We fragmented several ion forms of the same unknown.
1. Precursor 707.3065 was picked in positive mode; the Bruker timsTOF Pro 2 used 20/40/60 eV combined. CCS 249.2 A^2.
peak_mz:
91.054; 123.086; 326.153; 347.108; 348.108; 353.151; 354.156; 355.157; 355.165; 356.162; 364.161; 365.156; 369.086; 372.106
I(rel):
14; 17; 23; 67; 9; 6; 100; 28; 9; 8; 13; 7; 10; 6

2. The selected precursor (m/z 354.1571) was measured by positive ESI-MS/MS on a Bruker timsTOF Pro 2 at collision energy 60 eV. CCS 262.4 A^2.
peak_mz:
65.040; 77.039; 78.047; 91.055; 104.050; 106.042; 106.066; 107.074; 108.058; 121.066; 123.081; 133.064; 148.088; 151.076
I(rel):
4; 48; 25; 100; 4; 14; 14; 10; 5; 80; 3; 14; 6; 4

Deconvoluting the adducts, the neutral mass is 353.1496 from 707.3065 as [2M+H]+; 353.1498 from 354.1571 as [M+H]+.
{"formula": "C18H19N5O3", "fragments": "from the [2M+H]+ precursor, 354.156 C18H20N5O3+, 91.054 C7H7+", "smiles": "COc1ccc(OC)c(CC(=O)Nc2ccc(C)c(-n3cnnn3)c2)c1"}
